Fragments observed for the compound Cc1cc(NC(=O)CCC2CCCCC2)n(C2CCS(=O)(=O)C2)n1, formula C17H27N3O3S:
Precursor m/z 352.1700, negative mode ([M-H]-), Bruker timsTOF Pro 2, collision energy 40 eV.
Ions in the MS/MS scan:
abundant	96.0561 [C4H6N3-],234.1592 [C13H20N3O-]
low abundance	216.1532
